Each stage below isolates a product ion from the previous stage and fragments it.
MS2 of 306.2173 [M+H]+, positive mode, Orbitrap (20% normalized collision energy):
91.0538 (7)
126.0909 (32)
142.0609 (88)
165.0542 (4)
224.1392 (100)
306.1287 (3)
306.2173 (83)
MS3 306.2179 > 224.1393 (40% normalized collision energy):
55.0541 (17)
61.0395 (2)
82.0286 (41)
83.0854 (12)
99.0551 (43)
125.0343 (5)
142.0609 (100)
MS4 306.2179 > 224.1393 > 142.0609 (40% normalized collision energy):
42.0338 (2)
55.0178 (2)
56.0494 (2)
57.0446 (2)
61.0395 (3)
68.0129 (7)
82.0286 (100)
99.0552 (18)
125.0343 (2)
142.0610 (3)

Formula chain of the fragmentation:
C17H28N3O2+ -(C6H10)-> C11H18N3O2+ -(C6H10)-> C5H8N3O2+
{"formula": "C17H27N3O2", "smiles": "c1c(NC)n(C2CCCCC2)c(=O)n(C2CCCCC2)c1=O"}
